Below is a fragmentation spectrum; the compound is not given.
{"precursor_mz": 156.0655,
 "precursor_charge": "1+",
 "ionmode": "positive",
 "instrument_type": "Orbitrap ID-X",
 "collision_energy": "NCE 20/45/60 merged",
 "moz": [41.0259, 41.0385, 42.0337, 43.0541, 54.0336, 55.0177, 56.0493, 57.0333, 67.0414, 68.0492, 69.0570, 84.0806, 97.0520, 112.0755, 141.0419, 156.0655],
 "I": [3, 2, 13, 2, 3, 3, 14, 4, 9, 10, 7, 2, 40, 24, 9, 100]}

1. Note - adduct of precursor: [M+H]+
2. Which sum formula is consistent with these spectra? C7H9NO3
3. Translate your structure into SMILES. CCc1nc(C)c(C(=O)O)o1
